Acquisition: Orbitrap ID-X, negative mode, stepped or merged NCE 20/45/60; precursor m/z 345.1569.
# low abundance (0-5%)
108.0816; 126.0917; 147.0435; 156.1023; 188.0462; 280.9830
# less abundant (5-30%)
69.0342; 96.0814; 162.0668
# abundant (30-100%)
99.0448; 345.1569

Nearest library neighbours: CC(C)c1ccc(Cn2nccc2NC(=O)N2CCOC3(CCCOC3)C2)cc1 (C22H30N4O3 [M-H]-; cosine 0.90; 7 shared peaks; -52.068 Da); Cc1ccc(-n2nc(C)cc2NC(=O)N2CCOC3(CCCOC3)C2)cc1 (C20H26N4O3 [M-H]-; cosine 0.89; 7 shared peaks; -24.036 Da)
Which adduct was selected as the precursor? [M-H]-
Which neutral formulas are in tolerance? C17H22N4O4 (+0.2 ppm), C11H28Cl2N6O2 (-2.6 ppm), C14H28F2O5S (+4.7 ppm); 29 CHNOPSFCl formulas within 5 ppm
Formula: C17H22N4O4
Elemental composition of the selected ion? C17H21N4O4-
Functional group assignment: urea, morpholine, furan, pyrazole
Suggested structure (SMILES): Cn1nc(-c2ccco2)cc1NC(=O)N1CCOC2(CCCOC2)C1
